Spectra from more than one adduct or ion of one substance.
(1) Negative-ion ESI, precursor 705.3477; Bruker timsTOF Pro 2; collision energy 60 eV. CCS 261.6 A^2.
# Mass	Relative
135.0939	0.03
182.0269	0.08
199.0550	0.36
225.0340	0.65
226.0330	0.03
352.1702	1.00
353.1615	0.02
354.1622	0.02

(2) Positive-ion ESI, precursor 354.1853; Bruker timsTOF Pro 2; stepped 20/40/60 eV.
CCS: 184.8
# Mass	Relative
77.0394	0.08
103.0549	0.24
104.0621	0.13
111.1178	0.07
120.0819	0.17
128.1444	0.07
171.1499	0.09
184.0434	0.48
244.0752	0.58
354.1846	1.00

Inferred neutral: 353.1775 from 705.3477 as [2M-H]-; 353.1780 from 354.1853 as [M+H]+
Q: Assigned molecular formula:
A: C17H27N3O3S
Q: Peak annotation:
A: from the [M+H]+ precursor, 244.0752 C9H14N3O3S+, 184.0434 C8H10NO2S+, 120.0819 C8H10N+, 104.0621 C8H8+, 103.0549 C8H7+
Q: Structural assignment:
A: c1(S(N)(=O)=O)cccc(C(C)NC(=O)NC2CCCCCCC2)c1
